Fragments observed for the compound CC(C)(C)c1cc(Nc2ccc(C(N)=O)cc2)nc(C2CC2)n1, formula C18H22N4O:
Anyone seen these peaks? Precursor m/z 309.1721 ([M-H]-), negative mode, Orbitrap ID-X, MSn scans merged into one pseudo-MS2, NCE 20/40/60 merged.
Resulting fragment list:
strong (>30%): 309.172 [C18H21N4O-] 293.140 [C17H17N4O-]
medium (5-30%): 266.166 [C17H20N3-] 291.161 [C18H19N4-] 66.035 275.130 [C17H15N4-] 250.135 [C16H16N3-] 279.125 [C16H15N4O-]
